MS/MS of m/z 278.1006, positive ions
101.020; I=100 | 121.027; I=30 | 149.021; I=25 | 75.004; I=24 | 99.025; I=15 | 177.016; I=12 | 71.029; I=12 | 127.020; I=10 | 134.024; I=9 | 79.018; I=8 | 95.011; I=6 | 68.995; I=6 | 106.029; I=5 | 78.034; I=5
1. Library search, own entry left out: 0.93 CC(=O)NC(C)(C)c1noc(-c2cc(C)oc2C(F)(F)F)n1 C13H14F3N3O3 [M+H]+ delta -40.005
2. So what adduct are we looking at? [M+H]+
3. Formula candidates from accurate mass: C12H14F3NO3 (+2.7 ppm), C9H19Cl2F2N3 (+3.3 ppm), C12H17F2NO2S (-5.4 ppm), C7H15ClF3N5O (+5.8 ppm); 24 CHNOPSFCl formulas within 10 ppm
4. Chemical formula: C12H14F3NO3
5. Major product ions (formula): 177.016 C7H4F3O2+; 149.021 C6H4F3O+; 121.027 C5H4F3+; 79.018 C5H3O+; 68.995 CF3+
6. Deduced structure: Cc1cc(C(=O)NCC2CCCO2)c(C(F)(F)F)o1
7. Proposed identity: 5-methyl-N-[(oxolan-2-yl)methyl]-2-(trifluoromethyl)furan-3-carboxamide
8. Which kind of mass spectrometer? Bruker timsTOF Pro 2
9. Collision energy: 60 eV
10. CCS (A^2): 155.3
